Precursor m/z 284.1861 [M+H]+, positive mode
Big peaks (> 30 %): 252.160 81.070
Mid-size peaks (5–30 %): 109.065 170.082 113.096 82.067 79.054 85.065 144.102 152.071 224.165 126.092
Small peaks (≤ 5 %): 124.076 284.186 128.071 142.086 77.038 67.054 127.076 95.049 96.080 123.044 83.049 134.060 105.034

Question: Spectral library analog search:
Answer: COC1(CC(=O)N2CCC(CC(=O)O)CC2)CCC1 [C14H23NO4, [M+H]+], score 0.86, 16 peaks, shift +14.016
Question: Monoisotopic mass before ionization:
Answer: 283.1784
Question: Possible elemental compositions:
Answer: C15H25NO4 (+1.6 ppm), C12H26FNO5 (-2.4 ppm), C16H21N5 (-3.1 ppm), C8H22FN7O3 (+7.1 ppm), C13H22FN5O (-7.1 ppm); 11 CHNOPSFCl formulas within 10 ppm
Question: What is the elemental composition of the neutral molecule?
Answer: C15H25NO4
Question: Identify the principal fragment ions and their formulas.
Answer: 252.160 C14H22NO3+, 109.065 C7H9O+, 81.070 C6H9+
Question: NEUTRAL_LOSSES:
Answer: CH4O (methanol) to 252.160
Question: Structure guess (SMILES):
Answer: COC1(C(=O)N2CCC(CC(=O)O)CC2)CCCCC1
Question: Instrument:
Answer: Bruker timsTOF Pro 2
Question: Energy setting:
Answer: 20/40/60 eV combined
Question: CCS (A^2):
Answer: 166.4
